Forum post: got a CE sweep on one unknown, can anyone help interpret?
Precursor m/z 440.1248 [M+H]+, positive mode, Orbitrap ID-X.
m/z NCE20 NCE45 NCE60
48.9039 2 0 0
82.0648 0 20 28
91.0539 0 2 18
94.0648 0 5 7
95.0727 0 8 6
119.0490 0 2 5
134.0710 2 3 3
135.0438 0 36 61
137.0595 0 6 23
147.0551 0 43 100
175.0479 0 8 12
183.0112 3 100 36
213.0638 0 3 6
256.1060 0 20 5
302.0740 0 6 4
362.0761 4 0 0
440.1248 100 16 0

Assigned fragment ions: 256.1060 C12H13F3N3+; 183.0112 C8H7O3S+; 175.0479 C7H6F3N2+; 91.0539 C7H7+; 82.0648 C5H8N+. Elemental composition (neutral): C20H20F3N3O3S. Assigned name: 2-[1-(2,3-dihydro-1-benzofuran-5-sulfonyl)-octahydropyrrolo[2,3-c]pyrrol-5-yl]-5-(trifluoromethyl)pyridine. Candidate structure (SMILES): O=S(=O)(c1ccc2c(c1)CCO2)N1CCC2CN(c3ccc(C(F)(F)F)cn3)CC21.
